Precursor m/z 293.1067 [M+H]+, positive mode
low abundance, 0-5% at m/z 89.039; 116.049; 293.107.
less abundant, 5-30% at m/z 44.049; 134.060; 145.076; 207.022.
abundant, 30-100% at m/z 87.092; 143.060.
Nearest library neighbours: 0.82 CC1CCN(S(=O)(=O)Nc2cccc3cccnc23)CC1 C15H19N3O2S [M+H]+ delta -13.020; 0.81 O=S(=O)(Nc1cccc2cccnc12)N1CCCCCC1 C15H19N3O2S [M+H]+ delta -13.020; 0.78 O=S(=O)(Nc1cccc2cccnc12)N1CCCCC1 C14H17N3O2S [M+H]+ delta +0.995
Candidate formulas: C13H16N4O2S (+0.1 ppm), C13H22ClO3P (-0.3 ppm), C8H17ClN8S (+3.0 ppm); 21 CHNOPSFCl formulas within 5 ppm
What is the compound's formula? C13H16N4O2S
Connectivity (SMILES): O=S(=O)(Nc1cccc2cccnc12)N1CCNCC1
Which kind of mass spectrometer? Orbitrap ID-X, MSn scans merged into one pseudo-MS2
Energy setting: stepped or merged NCE 15/20/40/60
